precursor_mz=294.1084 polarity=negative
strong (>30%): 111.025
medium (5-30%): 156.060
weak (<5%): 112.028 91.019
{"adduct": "[M-H]-", "neutral_mass": "295.1155", "formula": "C14H18FN3OS", "precursor_ion": "C14H17FN3OS-", "fragments": "156.060 C6H10N3S-; 111.025 C6H4FO-; 91.019 C6H3O-", "smiles": "C(CSc1nnc(C(C)(C)C)[nH]1)Oc1ccccc1F", "instrument": "Bruker timsTOF Pro 2", "collision_energy": "40 eV", "ccs": "171.1"}
